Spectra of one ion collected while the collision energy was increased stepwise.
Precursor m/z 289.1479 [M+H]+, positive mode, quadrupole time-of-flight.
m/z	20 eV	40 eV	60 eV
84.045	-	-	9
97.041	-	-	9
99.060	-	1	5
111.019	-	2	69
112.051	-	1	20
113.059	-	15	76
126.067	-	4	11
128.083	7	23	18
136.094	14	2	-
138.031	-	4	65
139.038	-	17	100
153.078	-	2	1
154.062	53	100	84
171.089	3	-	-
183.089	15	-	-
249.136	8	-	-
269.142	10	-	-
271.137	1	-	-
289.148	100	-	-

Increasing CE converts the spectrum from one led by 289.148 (C12H19F2N4O2+) to one led by 139.038 (C5H5N3O2+).
- Top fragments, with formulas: 183.089 C7H11N4O2+, 154.062 C6H8N3O2+, 139.038 C5H5N3O2+, 138.031 C5H4N3O2+, 136.094 C6H12F2N+, 128.083 C5H10N3O+, 126.067 C5H8N3O+
- Formula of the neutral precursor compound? C12H18F2N4O2
- Proposed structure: COc1cc(NC(=O)NCC2CCCC2(F)F)nn1C
